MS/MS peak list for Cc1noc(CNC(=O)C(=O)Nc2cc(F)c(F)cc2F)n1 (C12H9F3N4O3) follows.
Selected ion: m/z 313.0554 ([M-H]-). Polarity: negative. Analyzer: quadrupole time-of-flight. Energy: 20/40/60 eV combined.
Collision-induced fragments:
weak [≤ 5 %] at m/z 293.050 / 181.021 / 153.028 / 97.004.
medium [5–30 %] at m/z 313.056 / 154.010 / 86.003.
strong [> 30 %] at m/z 146.023 / 106.009.
CCS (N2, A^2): 169.0
